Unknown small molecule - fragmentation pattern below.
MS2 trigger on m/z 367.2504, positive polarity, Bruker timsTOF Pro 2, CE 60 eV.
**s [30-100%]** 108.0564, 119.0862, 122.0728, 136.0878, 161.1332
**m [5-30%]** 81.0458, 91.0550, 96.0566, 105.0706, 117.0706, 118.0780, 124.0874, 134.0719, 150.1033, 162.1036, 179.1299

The [M+H]+ assignment implies a neutral mass of 367.2504 - 1.0073 = 366.2431 Da.
27 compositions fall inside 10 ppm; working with C22H30N4O (+3.2 ppm; RDBE 10).
Fragment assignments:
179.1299 C9H15N4+, loss of C13H16O
161.1332 C12H17+, loss of C10H14N4O
136.0878 C7H10N3+, loss of C15H21NO
122.0728 C6H8N3+, loss of C16H23NO
119.0862 C9H11+, loss of C13H20N4O
117.0706 C9H9+, loss of C13H22N4O
108.0564 C5H6N3+, loss of C17H25NO
105.0706 C8H9+, loss of C14H22N4O
91.0550 C7H7+, loss of C15H24N4O; benzyl/tropylium
Pretty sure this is C(c1ccc(C(C)C(=O)N2CCCN(c3cccnn3)CC2)cc1)C(C)C - formula checks out as C22H30N4O.
